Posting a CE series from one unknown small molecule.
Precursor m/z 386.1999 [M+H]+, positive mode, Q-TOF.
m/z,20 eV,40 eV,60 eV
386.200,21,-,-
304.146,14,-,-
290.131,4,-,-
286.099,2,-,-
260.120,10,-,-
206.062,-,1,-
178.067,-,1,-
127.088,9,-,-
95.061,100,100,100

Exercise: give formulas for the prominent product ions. 304.146 C16H19FN3O2+, 260.120 C14H15FN3O+
Formula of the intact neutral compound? C20H24FN5O2
Structure, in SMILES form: COc1ccc(F)c2[nH]c(C(=O)N3CCCN(Cc4cnn(C)c4)CC3)cc12
Substance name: 7-fluoro-4-methoxy-2-{4-[(1-methyl-1H-pyrazol-4-yl)methyl]-1,4-diazepane-1-carbonyl}-1H-indole
